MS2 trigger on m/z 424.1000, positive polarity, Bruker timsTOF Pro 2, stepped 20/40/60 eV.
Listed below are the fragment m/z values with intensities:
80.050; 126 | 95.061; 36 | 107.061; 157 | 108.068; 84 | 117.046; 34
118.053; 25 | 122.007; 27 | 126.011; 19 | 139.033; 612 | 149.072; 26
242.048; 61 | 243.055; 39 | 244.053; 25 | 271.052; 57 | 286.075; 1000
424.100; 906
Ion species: [M+H]+. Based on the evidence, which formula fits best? C21H18ClN5OS. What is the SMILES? COc1ccc(-c2nnc(SCc3cccc(N)n3)n2-c2ccc(Cl)cc2)cc1.
